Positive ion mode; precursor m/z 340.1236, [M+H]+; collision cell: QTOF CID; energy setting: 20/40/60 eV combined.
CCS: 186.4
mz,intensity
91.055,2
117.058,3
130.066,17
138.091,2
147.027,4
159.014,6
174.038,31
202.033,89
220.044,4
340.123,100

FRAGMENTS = 202.033 C11H8NOS+, 174.038 C10H8NS+, 159.014 C9H5NS+
FORMULA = C17H17N5OS
RDBE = 12
SMILES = Cc1ccc(-c2nc(C(=O)N3CCn4c(C)nnc4C3)cs2)cc1
NAME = 4-{3-methyl-5H,6H,7H,8H-[1,2,4]triazolo[4,3-a]pyrazine-7-carbonyl}-2-(4-methylphenyl)-1,3-thiazole
